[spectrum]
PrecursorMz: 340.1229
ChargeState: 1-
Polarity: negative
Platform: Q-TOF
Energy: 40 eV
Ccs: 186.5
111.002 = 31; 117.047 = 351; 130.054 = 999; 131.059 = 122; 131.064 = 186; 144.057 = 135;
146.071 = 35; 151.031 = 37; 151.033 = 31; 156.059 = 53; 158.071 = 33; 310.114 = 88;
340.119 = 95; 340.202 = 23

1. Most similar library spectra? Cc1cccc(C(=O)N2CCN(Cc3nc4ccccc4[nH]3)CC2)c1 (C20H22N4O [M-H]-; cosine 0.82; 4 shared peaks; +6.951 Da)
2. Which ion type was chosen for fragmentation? [M-H]-
3. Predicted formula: C19H20ClN3O
4. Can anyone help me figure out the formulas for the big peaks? 310.114 C18H17ClN3-, 144.057 C8H6N3-, 130.054 C8H6N2-, 117.047 C7H5N2-, 111.002 C6H4Cl-
5. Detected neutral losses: CH2O (formaldehyde) to 310.114
6. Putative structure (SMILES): OCC1CN(Cc2ccc3cn[nH]c3c2)CC1c1ccc(Cl)cc1
